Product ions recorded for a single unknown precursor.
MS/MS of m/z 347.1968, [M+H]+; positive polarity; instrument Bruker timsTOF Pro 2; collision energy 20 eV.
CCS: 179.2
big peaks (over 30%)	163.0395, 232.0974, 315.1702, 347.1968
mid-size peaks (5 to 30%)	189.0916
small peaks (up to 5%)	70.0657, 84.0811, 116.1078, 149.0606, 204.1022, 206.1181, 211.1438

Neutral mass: 346.1893. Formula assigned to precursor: C19H27N2O4+. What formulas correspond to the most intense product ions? 315.1702 C18H23N2O3+, 232.0974 C13H14NO3+, 206.1181 C12H16NO2+, 189.0916 C12H13O2+, 149.0606 C9H9O2+. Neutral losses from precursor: CH4O (methanol) to 315.1702. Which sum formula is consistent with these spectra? C19H26N2O4. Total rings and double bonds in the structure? 8. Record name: 2-(2,3-dihydro-1,4-benzodioxin-5-yl)-N-[(1-methoxycyclobutyl)methyl]pyrrolidine-1-carboxamide. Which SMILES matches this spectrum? COC1(CNC(=O)N2CCCC2c2cccc3c2OCCO3)CCC1.
